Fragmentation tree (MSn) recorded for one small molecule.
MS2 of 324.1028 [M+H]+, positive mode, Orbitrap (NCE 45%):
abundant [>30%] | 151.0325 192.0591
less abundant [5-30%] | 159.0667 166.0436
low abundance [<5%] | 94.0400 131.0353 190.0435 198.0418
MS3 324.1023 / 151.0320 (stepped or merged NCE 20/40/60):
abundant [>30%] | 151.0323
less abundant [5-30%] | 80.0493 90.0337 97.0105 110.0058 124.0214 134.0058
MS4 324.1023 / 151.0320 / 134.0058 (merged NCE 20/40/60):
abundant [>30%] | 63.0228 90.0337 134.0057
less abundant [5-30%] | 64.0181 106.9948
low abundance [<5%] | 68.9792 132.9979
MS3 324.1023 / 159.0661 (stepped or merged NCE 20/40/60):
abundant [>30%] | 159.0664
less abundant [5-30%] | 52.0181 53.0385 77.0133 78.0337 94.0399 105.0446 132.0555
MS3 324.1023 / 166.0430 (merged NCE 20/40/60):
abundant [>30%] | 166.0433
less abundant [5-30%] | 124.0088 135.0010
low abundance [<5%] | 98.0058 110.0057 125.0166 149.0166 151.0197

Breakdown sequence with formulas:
C15H14N7S+, minus C7H7N3S gives C8H7N4+
C15H14N7S+, minus C8H6N4 gives C7H8N3S+
- Identify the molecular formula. C15H13N7S
- Compound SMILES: CN(c1ncnc2ccsc12)C1CN(c2nccnc2C#N)C1
